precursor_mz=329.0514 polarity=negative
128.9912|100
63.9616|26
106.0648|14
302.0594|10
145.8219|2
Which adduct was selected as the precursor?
[M-H]-
State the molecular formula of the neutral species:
C14H16ClFN2O2S
What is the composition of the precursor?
C14H15ClFN2O2S-
Ring/double-bond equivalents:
7
Proposed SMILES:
N#CC(NS(=O)(=O)c1cccc(Cl)c1F)C1CCCCC1
Instrument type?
Bruker timsTOF Pro 2
Energy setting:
60 eV
CCS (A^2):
171.4
